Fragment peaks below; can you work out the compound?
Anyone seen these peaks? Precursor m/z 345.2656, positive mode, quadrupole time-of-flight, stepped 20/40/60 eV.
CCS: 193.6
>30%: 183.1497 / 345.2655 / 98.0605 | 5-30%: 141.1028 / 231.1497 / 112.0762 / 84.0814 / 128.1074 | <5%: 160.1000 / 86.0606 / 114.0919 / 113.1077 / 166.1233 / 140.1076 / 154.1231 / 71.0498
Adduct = [M+H]+
Formula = C20H32N4O
Smiles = CC1CC(N)CCN1C(=O)CCCN1CCN(c2ccccc2)CC1
